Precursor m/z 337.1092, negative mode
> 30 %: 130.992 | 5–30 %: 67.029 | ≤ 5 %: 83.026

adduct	[M-H]-
formula	C13H18N6O3S
smiles	Cc1cc(N2CCCC(NS(=O)(=O)c3c[nH]cn3)C2=O)n(C)n1
instrument	Bruker timsTOF Pro 2
collision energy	20/40/60 eV combined
ccs	184.3
